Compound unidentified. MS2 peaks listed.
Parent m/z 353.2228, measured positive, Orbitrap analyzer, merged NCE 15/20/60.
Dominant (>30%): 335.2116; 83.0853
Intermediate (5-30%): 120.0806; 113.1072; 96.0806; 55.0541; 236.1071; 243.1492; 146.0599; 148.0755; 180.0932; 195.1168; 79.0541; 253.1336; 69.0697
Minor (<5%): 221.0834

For [M+H]+ the neutral molecule weighs 353.2228 - 1.0073 = 352.2155.
Exam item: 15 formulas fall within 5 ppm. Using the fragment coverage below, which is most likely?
C13H30FN6O2P +0.9 ppm, 82%
C22H28N2O2 +1.3 ppm, 100%
C12H26F2N8O2 +2.4 ppm, 82%
C22H28N2O2 was retained as the molecular formula: +1.3 ppm, RDBE 10, best fragment agreement.
My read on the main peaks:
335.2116 C22H27N2O+, loss of water (H2O)
120.0806 C8H10N+, loss of C14H19NO2
113.1072 C6H13N2+, loss of C16H16O2
96.0806 C6H10N+, loss of C16H19NO2
83.0853 C6H11+, loss of C16H18N2O2
Substructure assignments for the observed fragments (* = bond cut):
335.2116 *C(C(=O)NNC1CCCCC1)(c1ccc(C)cc1)c1ccc(C)cc1
113.1072 *NNC1CCCCC1
96.0806 *NC1CCCCC1
83.0853 *C1CCCCC1
Record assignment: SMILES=Cc1ccc(C(O)(C(=O)NNC2CCCCC2)c2ccc(C)cc2)cc1; formula=C22H28N2O2
